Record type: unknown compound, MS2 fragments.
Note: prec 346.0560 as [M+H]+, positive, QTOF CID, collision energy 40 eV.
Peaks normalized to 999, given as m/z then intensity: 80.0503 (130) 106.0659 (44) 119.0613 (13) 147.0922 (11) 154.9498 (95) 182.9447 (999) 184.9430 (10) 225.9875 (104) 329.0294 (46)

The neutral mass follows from [M+H]+ as 346.0560 - 1.0073 = 345.0487 Da.
Allowing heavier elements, C16H16BrN3O fits at +3.0 ppm (RDBE 10).
How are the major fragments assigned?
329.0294 C16H14BrN2O+, loss of ammonia (H3N)
225.9875 C9H9BrNO+, loss of C7H8N2
182.9447 C7H4BrO+, loss of C9H13N3
154.9498 C6H4Br+, loss of C10H13N3O
106.0659 C7H8N+, loss of C9H9BrN2O
80.0503 C5H6N+, loss of C11H11BrN2O
Top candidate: 1-(2-bromobenzoyl)-3-(pyridin-3-yl)piperazine, C16H16BrN3O, SMILES O=C(c1ccccc1Br)N1CCNC(c2cccnc2)C1
FYI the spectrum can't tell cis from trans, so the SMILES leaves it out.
